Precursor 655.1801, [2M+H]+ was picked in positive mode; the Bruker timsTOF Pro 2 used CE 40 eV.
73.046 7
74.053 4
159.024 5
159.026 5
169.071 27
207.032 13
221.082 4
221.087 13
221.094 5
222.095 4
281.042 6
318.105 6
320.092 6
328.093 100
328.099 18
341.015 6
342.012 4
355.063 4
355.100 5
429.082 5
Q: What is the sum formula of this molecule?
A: C14H15F2N3O2S
Q: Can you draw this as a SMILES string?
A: Cc1n[nH]c(C)c1S(=O)(=O)N1CCCc2cc(F)c(F)cc21
